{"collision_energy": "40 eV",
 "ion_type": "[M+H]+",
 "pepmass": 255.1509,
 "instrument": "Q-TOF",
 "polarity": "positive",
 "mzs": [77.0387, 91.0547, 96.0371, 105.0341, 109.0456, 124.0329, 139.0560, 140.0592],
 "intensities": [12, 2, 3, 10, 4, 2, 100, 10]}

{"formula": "C13H19FN2O2", "smiles": "COc1ccc(CN(C)C(=O)NC(C)C)cc1F"}
